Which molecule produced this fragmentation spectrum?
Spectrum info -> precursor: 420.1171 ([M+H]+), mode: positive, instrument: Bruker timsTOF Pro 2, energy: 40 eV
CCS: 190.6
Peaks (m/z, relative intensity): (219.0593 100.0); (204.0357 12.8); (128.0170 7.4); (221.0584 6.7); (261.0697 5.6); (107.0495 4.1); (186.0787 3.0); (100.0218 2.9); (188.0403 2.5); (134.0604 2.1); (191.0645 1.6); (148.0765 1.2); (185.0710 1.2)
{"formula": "C18H21N5O3S2", "smiles": "CCCn1c(SCc2csc(N(C(C)=O)c3ccccc3OC)n2)n[nH]c1=O"}
